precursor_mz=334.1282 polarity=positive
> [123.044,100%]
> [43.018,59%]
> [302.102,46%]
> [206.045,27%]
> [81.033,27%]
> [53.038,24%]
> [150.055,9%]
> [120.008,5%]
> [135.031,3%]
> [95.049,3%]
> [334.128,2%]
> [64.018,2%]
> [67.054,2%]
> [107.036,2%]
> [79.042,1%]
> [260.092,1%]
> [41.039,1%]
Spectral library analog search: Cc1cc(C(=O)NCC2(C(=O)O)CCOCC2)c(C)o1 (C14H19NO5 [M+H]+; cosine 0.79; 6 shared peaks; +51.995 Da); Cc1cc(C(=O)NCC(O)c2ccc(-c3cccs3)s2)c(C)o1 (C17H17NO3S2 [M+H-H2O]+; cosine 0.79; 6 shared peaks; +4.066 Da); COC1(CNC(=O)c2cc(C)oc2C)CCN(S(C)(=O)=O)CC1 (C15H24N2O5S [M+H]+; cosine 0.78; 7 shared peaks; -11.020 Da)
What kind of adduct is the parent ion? [M+H]+
Which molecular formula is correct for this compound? C17H19NO6
NEUTRAL_LOSSES: CH4O (methanol) to 302.102
Structure, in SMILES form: COC(=O)c1cc(OC)c(OC)cc1NC(=O)c1cc(C)oc1C
Instrument: Orbitrap ID-X, MSn scans merged into one pseudo-MS2
Energy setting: stepped or merged NCE 15/20/40/60
